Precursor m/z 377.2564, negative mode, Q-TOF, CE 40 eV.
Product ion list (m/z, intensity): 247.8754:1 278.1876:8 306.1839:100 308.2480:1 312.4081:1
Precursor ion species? [M-H]-. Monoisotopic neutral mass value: 378.2631. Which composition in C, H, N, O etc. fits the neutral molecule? C20H34N4O3. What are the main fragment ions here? 306.1839 C16H24N3O3-, 278.1876 C15H24N3O2-. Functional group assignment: amide; urea; pyrrolidine. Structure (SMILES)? C1CCCN1C(=O)NCC(=O)NCC1CCC(CNC(=O)C2CC2C)CC1.
